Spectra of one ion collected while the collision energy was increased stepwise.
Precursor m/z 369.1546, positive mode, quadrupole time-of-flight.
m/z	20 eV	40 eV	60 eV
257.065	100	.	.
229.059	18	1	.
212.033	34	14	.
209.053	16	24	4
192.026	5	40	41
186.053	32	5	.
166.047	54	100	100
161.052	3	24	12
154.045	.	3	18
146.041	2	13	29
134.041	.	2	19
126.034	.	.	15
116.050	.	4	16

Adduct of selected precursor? [M+H]+
Formula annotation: C17H19F3N4O2
Resolved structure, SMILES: CCC1(NC(=O)c2cn(-c3ccccc3C(F)(F)F)nn2)CCOCC1
